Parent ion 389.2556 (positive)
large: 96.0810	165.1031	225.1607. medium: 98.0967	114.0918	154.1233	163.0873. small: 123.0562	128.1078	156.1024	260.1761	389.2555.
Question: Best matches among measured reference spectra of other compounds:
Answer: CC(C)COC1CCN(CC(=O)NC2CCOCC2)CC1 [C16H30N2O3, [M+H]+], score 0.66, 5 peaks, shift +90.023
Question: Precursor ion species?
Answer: [M+H]+
Question: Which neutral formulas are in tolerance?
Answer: C14H32N10OS (+0.5 ppm), C21H32N4O3 (+2.3 ppm), C16H33ClN8O (+4.5 ppm), C20H37ClF4 (-9.4 ppm), C13H33FN6O6 (+9.7 ppm); 33 CHNOPSFCl formulas within 10 ppm
Question: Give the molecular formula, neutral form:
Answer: C21H32N4O3
Question: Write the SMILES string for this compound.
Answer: CC(C(=O)NCC1CCCO1)N1CCC(Oc2cccnc2N2CCCC2)C1
Question: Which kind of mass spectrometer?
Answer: Bruker timsTOF Pro 2
Question: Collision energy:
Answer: 40 eV
Question: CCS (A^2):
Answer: 192.1
